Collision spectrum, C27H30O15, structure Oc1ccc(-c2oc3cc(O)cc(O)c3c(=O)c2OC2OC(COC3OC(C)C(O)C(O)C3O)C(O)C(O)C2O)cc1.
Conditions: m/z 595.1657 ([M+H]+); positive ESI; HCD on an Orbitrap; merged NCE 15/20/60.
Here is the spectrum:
mz,intensity,formula
57.0332,20,C3H5O+
61.0280,20,C2H5O2+
71.0487,86,C4H7O+
85.0280,92,C4H5O2+
129.0542,59,C6H9O3+
147.0648,36,C6H11O4+
287.0550,999,C15H11O6+
449.1076,72,C21H21O11+
